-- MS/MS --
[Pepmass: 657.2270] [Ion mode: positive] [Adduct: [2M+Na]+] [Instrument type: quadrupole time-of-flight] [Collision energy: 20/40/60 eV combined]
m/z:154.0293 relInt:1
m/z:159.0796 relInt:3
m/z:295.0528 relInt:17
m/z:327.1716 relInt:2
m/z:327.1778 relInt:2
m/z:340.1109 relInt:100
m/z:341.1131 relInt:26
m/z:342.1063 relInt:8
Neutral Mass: 317.1198
Formula: C16H19N3O2S
Groups: amide; thioether; benzene ring; pyrimidine
Smiles: Cc1c(-c2ccccc2)[nH]c(SC(C)C(=O)N(C)C)nc1=O
Name: N,N-dimethyl-2-[(5-methyl-4-oxo-6-phenyl-1,4-dihydropyrimidin-2-yl)sulfanyl]propanamide
